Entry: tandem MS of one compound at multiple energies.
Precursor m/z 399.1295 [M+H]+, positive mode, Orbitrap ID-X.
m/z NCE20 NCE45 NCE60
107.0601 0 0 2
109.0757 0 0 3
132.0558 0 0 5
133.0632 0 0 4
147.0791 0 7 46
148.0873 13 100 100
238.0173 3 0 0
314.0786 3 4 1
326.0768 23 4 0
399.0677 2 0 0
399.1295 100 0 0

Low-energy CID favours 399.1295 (C17H21F2N4O3S+), whereas high-energy CID favours 148.0873 (C8H10N3+).
FRAGMENTS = 326.0768 C14H14F2N3O2S+, 148.0873 C8H10N3+, 147.0791 C8H9N3+
FORMULA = C17H20F2N4O3S
NAME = N-{[5-(2,4-DIFLUOROBENZENESULFONYL)-3-METHYL-3H,4H,5H,6H,7H-IMIDAZO[4,5-C]PYRIDIN-2-YL]METHYL}PROPANAMIDE
SMILES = CCC(=O)NCc1nc2c(n1C)CN(S(=O)(=O)c1ccc(F)cc1F)CC2
